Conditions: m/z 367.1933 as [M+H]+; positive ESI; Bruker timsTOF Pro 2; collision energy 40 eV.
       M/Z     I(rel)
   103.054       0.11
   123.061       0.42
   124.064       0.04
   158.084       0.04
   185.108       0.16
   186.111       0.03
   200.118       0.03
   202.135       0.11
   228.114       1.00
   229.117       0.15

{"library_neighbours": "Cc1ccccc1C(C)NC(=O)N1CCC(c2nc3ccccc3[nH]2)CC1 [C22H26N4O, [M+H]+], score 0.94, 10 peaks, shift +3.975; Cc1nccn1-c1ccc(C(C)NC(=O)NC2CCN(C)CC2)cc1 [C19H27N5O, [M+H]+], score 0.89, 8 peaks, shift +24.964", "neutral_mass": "366.1856", "formula": "C21H23FN4O", "fragments": "228.114 C13H14N3O+; 200.118 C12H14N3+; 158.084 C10H10N2+; 123.061 C8H8F+; 103.054 C8H7+", "smiles": "CC(NC(=O)N1CCC(c2nc3ccccc3[nH]2)CC1)c1ccc(F)cc1"}
